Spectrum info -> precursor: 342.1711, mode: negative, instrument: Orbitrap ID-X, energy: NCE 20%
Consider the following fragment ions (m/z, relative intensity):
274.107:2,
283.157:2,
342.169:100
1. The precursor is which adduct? [M-H]-
2. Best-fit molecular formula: C20H25NO4
3. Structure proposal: COc1ccc(C2(C#N)CCC(C(=O)O)CC2)cc1OC1CCCC1
4. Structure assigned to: Cilomilast
